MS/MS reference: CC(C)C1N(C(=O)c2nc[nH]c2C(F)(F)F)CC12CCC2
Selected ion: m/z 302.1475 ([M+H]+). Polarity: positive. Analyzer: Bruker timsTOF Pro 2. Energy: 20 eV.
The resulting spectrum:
81.0701 : 11 C6H9+; 123.1175 : 47 C9H15+; 163.0119 : 67 C5H2F3N2O+; 180.0387 : 54 C5H5F3N3O+; 181.0227 : 2; 192.0385 : 100 C6H5F3N3O+; 206.0544 : 3 C7H7F3N3O+; 302.1486 : 28 C14H19F3N3O+
